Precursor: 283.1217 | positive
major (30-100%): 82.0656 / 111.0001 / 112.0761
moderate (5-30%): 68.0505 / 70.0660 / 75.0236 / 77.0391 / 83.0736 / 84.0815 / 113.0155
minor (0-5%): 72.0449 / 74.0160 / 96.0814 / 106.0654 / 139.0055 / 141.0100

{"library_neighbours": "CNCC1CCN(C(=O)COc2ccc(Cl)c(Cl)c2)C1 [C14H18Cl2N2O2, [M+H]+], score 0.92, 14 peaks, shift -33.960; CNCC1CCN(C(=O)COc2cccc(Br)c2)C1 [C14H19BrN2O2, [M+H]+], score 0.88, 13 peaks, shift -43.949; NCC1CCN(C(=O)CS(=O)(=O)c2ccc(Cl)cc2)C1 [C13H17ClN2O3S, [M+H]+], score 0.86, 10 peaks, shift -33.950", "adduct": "[M+H]+", "candidate_formulas": "C14H19ClN2O2 (+3.3 ppm), C11H23ClN2O2S (-8.7 ppm), C7H16ClFN8O (+8.7 ppm); 27 CHNOPSFCl formulas within 10 ppm", "formula": "C14H19ClN2O2", "precursor_ion": "C14H20ClN2O2+", "diagnostic_ions": "77.0391 = phenyl, 70.0660 = pyrrolinium (proline/pyrrolidine immonium)", "smiles": "C(Oc1ccc(Cl)cc1)C(=O)N1CCC(CNC)C1", "name": "2-(4-chlorophenoxy)-1-{3-[(methylamino)methyl]pyrrolidin-1-yl}ethan-1-one", "instrument": "Bruker timsTOF Pro 2", "collision_energy": "60 eV", "ccs": "157.7"}
